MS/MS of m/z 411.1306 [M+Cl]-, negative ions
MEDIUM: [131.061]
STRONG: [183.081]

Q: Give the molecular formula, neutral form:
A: C23H24N2OS
Q: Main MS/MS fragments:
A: 131.061 C8H7N2-
Q: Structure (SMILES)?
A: Cc1ccccc1NC(S)=NCCOc1ccccc1Cc1ccccc1
Q: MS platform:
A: Orbitrap ID-X
Q: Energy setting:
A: NCE 60
